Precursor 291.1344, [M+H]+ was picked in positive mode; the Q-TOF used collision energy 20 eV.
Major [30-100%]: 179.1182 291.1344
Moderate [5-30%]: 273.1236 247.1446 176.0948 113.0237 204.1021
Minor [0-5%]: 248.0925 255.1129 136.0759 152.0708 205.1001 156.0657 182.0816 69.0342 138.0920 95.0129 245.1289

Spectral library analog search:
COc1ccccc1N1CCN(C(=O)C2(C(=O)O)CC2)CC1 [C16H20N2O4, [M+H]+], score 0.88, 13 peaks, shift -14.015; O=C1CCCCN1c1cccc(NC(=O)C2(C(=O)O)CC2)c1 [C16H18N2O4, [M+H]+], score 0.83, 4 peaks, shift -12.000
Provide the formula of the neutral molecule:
C15H18N2O4
Which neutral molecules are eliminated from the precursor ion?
H2O (water) to 273.1236, CO2 (carbon dioxide) to 247.1446
Name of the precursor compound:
1-[4-(3-hydroxyphenyl)piperazine-1-carbonyl]cyclopropane-1-carboxylic acid
Structure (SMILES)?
O=C(O)C1(C(=O)N2CCN(c3cccc(O)c3)CC2)CC1
